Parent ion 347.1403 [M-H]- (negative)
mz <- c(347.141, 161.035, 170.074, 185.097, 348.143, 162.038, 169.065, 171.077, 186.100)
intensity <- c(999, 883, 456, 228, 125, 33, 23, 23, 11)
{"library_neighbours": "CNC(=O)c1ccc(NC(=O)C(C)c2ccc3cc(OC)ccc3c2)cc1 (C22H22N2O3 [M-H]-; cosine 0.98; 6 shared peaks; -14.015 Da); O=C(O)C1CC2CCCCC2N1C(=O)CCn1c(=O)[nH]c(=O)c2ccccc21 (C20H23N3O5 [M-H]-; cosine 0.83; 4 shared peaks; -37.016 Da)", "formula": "C21H20N2O3", "precursor_ion": "C21H19N2O3-", "fragments": "185.097 C13H13O-, 170.074 C12H10O-, 161.035 C8H5N2O2-", "smiles": "COc1ccc2cc(C(C)C(=O)Nc3ccc(C(N)=O)cc3)ccc2c1", "instrument": "Bruker timsTOF Pro 2", "collision_energy": "20 eV", "ccs": "197.2"}
